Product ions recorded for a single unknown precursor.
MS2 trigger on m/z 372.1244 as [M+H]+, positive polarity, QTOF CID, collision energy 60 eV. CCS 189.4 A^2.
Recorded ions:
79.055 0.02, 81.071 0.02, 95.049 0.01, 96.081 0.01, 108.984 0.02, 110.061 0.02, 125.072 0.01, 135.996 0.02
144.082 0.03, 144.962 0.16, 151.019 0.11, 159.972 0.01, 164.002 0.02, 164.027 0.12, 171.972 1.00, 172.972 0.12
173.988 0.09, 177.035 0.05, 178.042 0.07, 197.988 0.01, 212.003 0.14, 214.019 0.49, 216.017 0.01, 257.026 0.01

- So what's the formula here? C17H23Cl2N3O2
- Best-matching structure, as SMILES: CC(C)(O)C1CN(C(=O)NC2CCN(c3ccc(Cl)cc3Cl)C2)C1
